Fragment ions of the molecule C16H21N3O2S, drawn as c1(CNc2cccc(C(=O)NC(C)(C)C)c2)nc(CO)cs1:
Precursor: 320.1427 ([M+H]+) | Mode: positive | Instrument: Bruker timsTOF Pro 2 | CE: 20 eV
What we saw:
120.045 56 C7H6NO+
128.017 110 C5H6NOS+
149.072 56 C8H9N2O+
150.055 44
205.134 670 C12H17N2O+
229.044 119 C12H9N2OS+
246.070 999 C12H12N3OS+
247.054 382 C12H11N2O2S+
248.063 125 C12H12N2O2S+
264.081 78 C12H14N3O2S+
302.132 328 C16H20N3OS+
320.144 81 C16H22N3O2S+
Ion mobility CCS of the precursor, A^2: 175.4
